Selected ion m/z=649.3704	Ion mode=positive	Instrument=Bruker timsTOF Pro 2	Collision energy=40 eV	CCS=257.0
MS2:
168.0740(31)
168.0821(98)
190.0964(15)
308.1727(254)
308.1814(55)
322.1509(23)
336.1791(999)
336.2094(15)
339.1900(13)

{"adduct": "[2M+Na]+", "neutral_mass": "313.1903", "formula": "C17H23N5O", "smiles": "CC(NC(=O)Cn1nnnc1CCCc1ccccc1)C1CC1"}
